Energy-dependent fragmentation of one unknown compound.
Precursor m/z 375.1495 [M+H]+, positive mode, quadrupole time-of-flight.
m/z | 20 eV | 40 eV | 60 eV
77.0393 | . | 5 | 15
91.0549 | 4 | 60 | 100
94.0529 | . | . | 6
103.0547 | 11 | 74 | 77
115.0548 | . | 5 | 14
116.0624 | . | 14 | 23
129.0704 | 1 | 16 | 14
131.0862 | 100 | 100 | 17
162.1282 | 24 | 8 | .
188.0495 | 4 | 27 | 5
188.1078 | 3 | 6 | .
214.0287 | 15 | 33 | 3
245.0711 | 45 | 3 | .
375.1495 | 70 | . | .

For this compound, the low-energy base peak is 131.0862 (C10H11+) and the high-energy base peak is 91.0549 (C7H7+).
FRAGMENTS: 245.0711 C16H9N2O+; 162.1282 C11H16N+; 131.0862 C10H11+; 129.0704 C10H9+; 116.0624 C9H8+; 115.0548 C9H7+; 103.0547 C8H7+; 91.0549 C7H7+
FORMULA: C18H22N4O3S
SMILES: CNS(=O)(=O)c1ccc(NC(=O)N(C)CC2(c3ccccc3)CC2)nc1
